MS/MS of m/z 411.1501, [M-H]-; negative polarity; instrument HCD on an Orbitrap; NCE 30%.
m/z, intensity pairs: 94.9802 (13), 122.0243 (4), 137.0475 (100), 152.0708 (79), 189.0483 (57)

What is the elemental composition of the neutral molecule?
C21H24N4O3S
Annotated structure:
COc1cccc(NC(=O)NCCn2nc(-c3ccsc3)cc2C2CC2)c1OC
